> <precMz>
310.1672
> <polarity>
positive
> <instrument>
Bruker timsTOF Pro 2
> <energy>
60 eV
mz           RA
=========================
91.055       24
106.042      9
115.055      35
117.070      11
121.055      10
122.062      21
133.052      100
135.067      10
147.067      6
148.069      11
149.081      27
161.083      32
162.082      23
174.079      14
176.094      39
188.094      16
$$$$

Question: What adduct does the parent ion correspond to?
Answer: [M+H]+
Question: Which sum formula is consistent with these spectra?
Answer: C17H19N5O
Question: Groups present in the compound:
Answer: aniline nitrogen; benzene ring; morpholine; pyrazole; pyrimidine
Question: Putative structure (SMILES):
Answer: Cn1ncc2c(N3CCOCC3Cc3ccccc3)ncnc21
